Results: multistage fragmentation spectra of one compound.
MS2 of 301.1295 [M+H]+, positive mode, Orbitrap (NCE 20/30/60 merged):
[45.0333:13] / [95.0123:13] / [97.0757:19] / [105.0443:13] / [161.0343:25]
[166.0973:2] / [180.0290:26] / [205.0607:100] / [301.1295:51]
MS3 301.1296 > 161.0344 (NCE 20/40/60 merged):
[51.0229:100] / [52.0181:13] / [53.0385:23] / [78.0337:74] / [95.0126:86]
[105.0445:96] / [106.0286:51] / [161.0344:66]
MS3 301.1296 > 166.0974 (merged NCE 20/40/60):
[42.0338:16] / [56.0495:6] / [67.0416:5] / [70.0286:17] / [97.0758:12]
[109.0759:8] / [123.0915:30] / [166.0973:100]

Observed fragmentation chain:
C15H17N4O3+ -(C7H12N2O)-> C8H5N2O2+
C15H17N4O3+ -(C7H5NO2)-> C8H12N3O+
Assigned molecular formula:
C15H16N4O3
Give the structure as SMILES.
N(CCn1nc(C)cc1C)C(=O)c1cc(-c2ccco2)on1
